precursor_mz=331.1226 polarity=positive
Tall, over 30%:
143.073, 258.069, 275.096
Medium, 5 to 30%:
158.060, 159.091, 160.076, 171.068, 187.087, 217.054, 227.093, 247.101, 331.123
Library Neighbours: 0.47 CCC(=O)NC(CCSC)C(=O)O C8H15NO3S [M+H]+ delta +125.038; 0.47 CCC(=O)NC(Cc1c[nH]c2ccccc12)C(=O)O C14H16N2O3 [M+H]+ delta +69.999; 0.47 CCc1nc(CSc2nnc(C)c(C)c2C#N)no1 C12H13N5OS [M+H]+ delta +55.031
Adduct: [M+H]+
Formula: C16H18N4O2S
Fragments: 275.096 C13H15N4OS+; 258.069 C13H12N3OS+; 217.054 C10H9N4S+; 160.076 C10H10NO+; 143.073 C10H9N+
Groups: amide; thioether; benzene ring
Smiles: CCC(=O)N1c2ccccc2-c2nnc(SC)nc2OC1CC
Instrument: Orbitrap ID-X
Collision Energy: merged NCE 20/30/60
